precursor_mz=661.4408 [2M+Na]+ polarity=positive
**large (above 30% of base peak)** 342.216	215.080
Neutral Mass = 319.2260
Formula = C18H29N3O2
Precursor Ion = C36H58N6NaO4+
Fragments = 342.216 C18H29N3NaO2+; 215.080 C10H12N2NaO2+
Smiles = N(C)(C(=O)NCc1ncc(C)c(OC)c1C)C1CCCCCC1
Name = 1-cycloheptyl-3-[(4-methoxy-3,5-dimethylpyridin-2-yl)methyl]-1-methylurea
Instrument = Bruker timsTOF Pro 2
Collision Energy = 60 eV
Ccs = 258.5
